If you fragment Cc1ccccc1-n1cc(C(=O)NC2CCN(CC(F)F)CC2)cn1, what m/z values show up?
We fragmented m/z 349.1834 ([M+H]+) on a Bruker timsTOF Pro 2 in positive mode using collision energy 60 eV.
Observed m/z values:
91.0548(200)  103.0545(122)  130.0657(448)  142.0547(281)  157.0761(179)  158.0604(109)  159.0568(111)  185.0717(1000)
CCS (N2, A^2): 186.4
